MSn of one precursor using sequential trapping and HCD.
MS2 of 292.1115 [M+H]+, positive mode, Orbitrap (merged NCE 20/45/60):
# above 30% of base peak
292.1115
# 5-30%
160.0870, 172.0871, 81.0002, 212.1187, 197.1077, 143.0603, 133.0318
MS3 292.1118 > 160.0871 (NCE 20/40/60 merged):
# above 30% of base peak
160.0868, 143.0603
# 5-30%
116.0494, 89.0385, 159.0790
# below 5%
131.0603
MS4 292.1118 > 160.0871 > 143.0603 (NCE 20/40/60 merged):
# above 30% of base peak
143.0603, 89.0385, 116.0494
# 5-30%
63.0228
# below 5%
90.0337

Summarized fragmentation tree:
C14H18N3O2S+ -(C5H8O2S)-> C9H10N3+ -(H3N)-> C9H7N2+
What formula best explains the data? C14H17N3O2S
What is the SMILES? Cc1ccc2ncnc(NCC3(S(C)(=O)=O)CC3)c2c1
